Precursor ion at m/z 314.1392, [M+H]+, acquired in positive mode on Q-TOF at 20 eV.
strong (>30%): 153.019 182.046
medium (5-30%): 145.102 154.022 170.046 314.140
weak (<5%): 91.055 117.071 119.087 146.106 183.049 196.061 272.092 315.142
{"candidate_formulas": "C13H22F3NO2S (-1.3 ppm), C18H19NO4 (+1.6 ppm), C16H21F2NOS (+2.3 ppm), C8H21Cl2N9 (+7.1 ppm), C11H24NO7P (+9.2 ppm); 37 CHNOPSFCl formulas within 10 ppm", "formula": "C18H19NO4", "fragments": "182.046 C8H8NO4+; 170.046 C7H8NO4+; 153.019 C7H5O4+; 145.102 C11H13+; 91.055 C7H7+", "smiles": "Cc1cc(C(=O)O)oc1C(=O)NCC(c1ccccc1)C1CC1", "name": "5-[(2-cyclopropyl-2-phenylethyl)carbamoyl]-4-methylfuran-2-carboxylic acid"}
